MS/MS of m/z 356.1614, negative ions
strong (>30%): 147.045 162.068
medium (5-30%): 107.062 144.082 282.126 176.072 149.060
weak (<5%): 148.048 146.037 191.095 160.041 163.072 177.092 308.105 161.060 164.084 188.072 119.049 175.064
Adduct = [M-H]-
Candidate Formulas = C19H23N3O4 (-0.5 ppm), C12H23N9O2S (-2.4 ppm), C12H28FN5O2S2 (+5.1 ppm), C13H29FN3O3PS (+9.9 ppm); 56 CHNOPSFCl formulas within 10 ppm
Formula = C19H23N3O4
Fragments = 162.068 C8H8N3O-; 147.045 C9H7O2-; 107.062 C6H7N2-
Rdbe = 10
Smiles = COc1cc2c(cc1OC)C(CC(=O)O)N(Cc1nccnc1C)CC2
Instrument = Bruker timsTOF Pro 2
Collision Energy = 40 eV
Ccs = 192.7
